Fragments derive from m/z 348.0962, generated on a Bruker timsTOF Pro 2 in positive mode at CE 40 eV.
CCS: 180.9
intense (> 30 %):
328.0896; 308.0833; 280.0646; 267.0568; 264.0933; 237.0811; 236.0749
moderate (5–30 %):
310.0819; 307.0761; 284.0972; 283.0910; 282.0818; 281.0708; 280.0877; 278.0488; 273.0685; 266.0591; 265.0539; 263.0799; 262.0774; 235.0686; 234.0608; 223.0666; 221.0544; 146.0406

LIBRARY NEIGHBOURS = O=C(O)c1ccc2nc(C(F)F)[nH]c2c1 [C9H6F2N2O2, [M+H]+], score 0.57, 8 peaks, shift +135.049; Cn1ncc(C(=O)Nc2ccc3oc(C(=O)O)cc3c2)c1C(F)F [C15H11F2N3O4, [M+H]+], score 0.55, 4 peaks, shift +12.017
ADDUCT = [M+H]+
FORMULA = C17H12F3N3O2
NEUTRAL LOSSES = FH (hydrogen fluoride) to 328.0896
SMILES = Cn1cc(C=Cc2cc(C(=O)O)c3ccc(F)cc3n2)c(C(F)F)n1
NAME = 2-{2-[3-(difluoromethyl)-1-methyl-1H-pyrazol-4-yl]ethenyl}-7-fluoroquinoline-4-carboxylic acid
